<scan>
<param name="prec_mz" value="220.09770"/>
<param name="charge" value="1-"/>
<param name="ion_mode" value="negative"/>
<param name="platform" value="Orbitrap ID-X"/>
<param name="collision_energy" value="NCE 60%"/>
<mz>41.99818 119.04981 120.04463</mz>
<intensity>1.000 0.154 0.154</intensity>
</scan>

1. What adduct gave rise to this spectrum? [M-H]-
2. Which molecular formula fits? C12H15NO3
3. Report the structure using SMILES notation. c1cccc(C(=O)O)c1C(=O)NC(C)(C)C
